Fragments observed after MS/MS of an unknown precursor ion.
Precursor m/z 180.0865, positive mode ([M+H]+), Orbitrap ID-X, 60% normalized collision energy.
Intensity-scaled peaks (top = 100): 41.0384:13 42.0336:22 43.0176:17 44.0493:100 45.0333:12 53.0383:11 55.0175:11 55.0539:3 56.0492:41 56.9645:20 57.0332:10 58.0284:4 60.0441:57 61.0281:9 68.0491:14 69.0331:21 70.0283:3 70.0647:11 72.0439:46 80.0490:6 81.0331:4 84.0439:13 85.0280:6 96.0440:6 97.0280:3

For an [M+H]+ ion, the uncharged species has mass 180.0865 - 1.0073 = 179.0792 Da.
Of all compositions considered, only C6H13NO5 agrees within 5 ppm (error -0.8 ppm, RDBE 1).
Formulas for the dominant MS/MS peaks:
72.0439 C3H6NO+, loss of C3H8O4
60.0441 C2H6NO+, loss of C4H8O4
56.0492 C3H6N+, loss of C3H8O5
44.0493 C2H6N+, loss of C4H8O5
42.0336 C2H4N+, loss of C4H10O5
Verdict: (2R,3R,4S,5R)-2-amino-3,4,5,6-tetrahydroxyhexanal, formula C6H13NO5, SMILES NC(C=O)C(O)C(O)C(O)CO.
Compound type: Organooxygen compounds / Carbohydrates and carbohydrate conjugates
Which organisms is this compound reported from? Escherichia coli
